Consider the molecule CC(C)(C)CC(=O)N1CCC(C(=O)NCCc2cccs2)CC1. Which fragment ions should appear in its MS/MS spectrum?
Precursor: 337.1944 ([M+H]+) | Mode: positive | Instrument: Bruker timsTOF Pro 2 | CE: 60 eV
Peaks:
**strong (30-100%)** 78.034 [C5H4N+] 84.081 [C5H10N+] 94.065 [C6H8N+] 112.076 [C6H10NO+] 132.081 172.112 174.128
**medium (5-30%)** 77.039 [C6H5+] 79.054 [C6H7+] 91.054 103.054 105.070 111.026 [C6H7S+] 117.057 118.065 130.065 131.073 144.080 145.039 146.096 [C10H12N+]
CCS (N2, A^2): 182.4
